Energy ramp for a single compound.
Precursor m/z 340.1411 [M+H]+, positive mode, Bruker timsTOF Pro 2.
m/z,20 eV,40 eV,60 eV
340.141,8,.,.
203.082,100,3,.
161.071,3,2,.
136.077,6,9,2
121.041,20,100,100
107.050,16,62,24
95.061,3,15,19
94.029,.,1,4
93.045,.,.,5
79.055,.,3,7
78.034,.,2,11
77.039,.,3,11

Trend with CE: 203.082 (C11H11N2O2+) dominant early, 121.041 (C6H5N2O+) dominant late.
Fragments: 203.082 C11H11N2O2+, 121.041 C6H5N2O+, 107.050 C7H7O+, 95.061 C5H7N2+, 78.034 C5H4N+, 77.039 C6H5+
Formula: C17H17N5O3
Smiles: COc1ccccc1C(NC(=O)Nc1cccnc1)c1noc(C)n1
